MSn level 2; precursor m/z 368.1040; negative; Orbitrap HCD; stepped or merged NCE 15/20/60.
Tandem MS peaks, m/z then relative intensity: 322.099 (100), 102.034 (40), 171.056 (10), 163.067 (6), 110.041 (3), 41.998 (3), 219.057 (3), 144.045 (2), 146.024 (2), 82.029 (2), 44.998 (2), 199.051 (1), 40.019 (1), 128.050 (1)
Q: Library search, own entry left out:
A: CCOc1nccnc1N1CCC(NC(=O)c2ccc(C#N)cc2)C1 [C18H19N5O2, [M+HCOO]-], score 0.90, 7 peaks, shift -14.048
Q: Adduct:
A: [M+HCOO]-
Q: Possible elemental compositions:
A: C21H13N3O (-0.2 ppm), C15H18ClF4N (-1.8 ppm), C18H14FN3O2 (-3.7 ppm); 28 CHNOPSFCl formulas within 5 ppm
Q: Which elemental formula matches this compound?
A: C18H14FN3O2
Q: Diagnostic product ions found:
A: 41.998 = cyanate
Q: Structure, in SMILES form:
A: N#Cc1ccc(C(=O)NC2CCN(c3ccc(F)cc3)C2=O)cc1
